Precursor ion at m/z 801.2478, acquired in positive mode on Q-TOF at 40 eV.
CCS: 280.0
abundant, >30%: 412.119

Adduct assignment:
[2M+Na]+
What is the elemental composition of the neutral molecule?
C21H16FN5O2
Elemental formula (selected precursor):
C42H32F2N10NaO4+
